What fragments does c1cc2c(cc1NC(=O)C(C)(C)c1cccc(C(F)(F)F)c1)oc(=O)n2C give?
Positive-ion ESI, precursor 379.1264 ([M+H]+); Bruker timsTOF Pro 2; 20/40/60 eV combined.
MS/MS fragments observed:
| mz | INTENSITY | Annotation |
| --- | --- | --- |
| 379.127 | 1.00 | C19H18F3N2O3+ |
| 159.042 | 0.65 |  |
| 187.074 | 0.48 | C10H10F3+ |
| 165.067 | 0.05 |  |
| 167.067 | 0.05 |  |
| 121.077 | 0.05 |  |
| 109.046 | 0.03 |  |
| 205.098 | 0.03 |  |
